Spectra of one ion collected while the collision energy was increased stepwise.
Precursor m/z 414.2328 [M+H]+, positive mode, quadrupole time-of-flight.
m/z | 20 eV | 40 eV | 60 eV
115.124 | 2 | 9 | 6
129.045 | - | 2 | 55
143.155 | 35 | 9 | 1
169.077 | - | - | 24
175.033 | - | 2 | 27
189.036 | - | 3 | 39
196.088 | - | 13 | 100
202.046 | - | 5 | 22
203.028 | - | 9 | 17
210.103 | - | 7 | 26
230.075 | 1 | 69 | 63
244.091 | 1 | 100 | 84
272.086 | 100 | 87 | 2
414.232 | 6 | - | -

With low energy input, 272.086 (C14H14N3OS+) is the prominent product ion; with high energy input, 196.088 (C12H10N3+) is.
Question: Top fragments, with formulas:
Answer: 272.086 C14H14N3OS+; 244.091 C13H14N3S+; 230.075 C12H12N3S+; 203.028 C10H7N2OS+; 202.046 C10H8N3S+; 196.088 C12H10N3+; 175.033 C9H7N2S+; 169.077 C11H9N2+
Question: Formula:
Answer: C22H31N5OS
Question: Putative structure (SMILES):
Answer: CCN(CC)C1CCN(C(=O)CSc2nc3ccccc3nc2N2CCCC2)C1
Question: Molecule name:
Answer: 1-[3-(diethylamino)pyrrolidin-1-yl]-2-{[3-(pyrrolidin-1-yl)quinoxalin-2-yl]sulfanyl}ethan-1-one
